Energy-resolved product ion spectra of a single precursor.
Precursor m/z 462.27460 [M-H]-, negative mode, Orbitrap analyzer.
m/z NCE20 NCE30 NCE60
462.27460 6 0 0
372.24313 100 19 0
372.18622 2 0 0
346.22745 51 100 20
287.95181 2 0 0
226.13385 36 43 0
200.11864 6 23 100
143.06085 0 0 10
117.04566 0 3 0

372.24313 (C25H30N3-) rules the low-energy spectrum, and 200.11864 (C12H14N3-) rules the high-energy one.
1. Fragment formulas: 372.24313 C25H30N3-; 346.22745 C23H28N3-; 226.13385 C14H16N3-; 200.11864 C12H14N3-; 143.06085 C9H7N2-
2. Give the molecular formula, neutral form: C28H37N3O3
3. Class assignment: Organoheterocyclic compounds > Benzimidazoles
4. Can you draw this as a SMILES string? CCOCCn1c(C2CCN(CCc3ccc(C(C)(C)C(=O)O)cc3)CC2)nc2ccccc21
5. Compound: Bilastine
